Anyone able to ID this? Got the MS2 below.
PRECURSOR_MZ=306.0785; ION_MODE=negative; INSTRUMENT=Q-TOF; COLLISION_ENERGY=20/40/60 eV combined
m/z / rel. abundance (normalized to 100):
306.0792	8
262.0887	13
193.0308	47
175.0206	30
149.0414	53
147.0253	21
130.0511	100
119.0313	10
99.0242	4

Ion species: [M-H]-. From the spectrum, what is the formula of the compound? C15H14FNO5. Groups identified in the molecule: carboxylic acid; amide; benzene ring; morpholine; furan; aryl fluoride. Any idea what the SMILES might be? O=C(O)C1COCCN1C(=O)Cc1coc2cc(F)ccc12. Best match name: 4-[2-(6-fluoro-1-benzofuran-3-yl)acetyl]morpholine-3-carboxylic acid.
